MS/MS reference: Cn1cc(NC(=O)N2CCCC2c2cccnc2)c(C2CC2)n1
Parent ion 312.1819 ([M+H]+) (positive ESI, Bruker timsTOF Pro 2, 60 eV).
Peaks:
m/z,Height %,Annotation
164.0822,24,C8H10N3O+
147.0918,34,C9H11N2+
136.0513,93,C6H6N3O+
132.0805,27,C9H10N+
130.0656,75,C9H8N+
118.0647,77,C8H8N+
117.0576,100,C8H7N+
106.0657,26,C7H8N+
94.0655,35,C6H8N+
80.0495,95,C5H6N+
70.0653,26,C4H8N+
69.0445,29,C3H5N2+
